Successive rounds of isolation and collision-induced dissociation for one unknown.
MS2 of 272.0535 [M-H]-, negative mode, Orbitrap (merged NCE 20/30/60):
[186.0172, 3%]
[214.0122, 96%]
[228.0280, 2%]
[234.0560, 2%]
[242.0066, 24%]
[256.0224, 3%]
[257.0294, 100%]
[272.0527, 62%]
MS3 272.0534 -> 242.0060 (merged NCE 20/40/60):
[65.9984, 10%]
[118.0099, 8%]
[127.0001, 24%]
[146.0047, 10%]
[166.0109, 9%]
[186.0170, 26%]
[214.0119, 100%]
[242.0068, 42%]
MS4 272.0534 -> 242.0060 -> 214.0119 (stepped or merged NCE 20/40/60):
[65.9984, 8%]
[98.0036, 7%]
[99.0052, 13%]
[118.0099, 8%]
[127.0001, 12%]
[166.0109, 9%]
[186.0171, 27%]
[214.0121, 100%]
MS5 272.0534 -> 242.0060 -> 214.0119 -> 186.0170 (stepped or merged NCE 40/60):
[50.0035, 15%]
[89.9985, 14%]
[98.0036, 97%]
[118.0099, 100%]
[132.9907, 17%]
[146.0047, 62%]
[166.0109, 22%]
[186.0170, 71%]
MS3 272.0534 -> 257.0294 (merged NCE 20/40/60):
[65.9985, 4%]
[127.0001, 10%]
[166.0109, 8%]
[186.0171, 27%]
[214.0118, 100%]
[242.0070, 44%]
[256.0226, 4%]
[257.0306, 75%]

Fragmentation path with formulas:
C12H9F3NO3- -(C2H6)-> C10H3F3NO3- -(CO)-> C9H3F3NO2- -(CO)-> C8H3F3NO-
C12H9F3NO3- -(CH3)-> C11H6F3NO3-
Elemental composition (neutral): C12H10F3NO3
SMILES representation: COc1cc2[nH]c(=O)cc(C(F)(F)F)c2cc1OC
